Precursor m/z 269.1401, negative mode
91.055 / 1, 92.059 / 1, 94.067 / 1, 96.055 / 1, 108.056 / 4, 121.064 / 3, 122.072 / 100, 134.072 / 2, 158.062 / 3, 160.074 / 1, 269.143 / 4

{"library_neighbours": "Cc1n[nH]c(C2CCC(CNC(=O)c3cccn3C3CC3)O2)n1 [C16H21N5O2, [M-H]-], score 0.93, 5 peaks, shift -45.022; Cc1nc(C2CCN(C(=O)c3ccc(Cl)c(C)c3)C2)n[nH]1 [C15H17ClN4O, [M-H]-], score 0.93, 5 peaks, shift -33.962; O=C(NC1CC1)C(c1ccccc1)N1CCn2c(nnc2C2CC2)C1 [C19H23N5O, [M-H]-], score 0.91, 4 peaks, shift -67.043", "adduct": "[M-H]-", "formula": "C15H18N4O", "fragments": "122.072 C6H8N3-, 121.064 C8H9O-, 108.056 C5H6N3-", "groups": "amide; benzene ring; pyrrolidine", "smiles": "C1CC(c2n[nH]c(C)n2)CN1C(=O)c1ccccc1C", "name": "5-methyl-3-[1-(2-methylbenzoyl)pyrrolidin-3-yl]-1H-1,2,4-triazole", "instrument": "Bruker timsTOF Pro 2", "collision_energy": "40 eV", "ccs": "191.8"}
